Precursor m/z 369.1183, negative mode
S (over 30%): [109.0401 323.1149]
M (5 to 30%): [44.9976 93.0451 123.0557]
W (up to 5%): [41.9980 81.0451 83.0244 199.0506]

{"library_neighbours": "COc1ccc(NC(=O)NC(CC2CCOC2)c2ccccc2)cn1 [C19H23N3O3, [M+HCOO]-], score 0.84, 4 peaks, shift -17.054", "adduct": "[M+HCOO]-", "neutral_mass": "324.1222", "formula": "C17H16N4O3", "fragments": "123.0557 C6H7N2O-, 109.0401 C5H5N2O-, 93.0451 C5H5N2-", "diagnostic_ions": "41.9980 = cyanate", "groups": "amide; pyridine; furan; pyrimidine", "smiles": "Cc1cc(=O)n(CC(=O)NCc2ccc(-c3ccoc3)nc2)cn1", "instrument": "Orbitrap ID-X", "collision_energy": "stepped or merged NCE 15/20/60"}
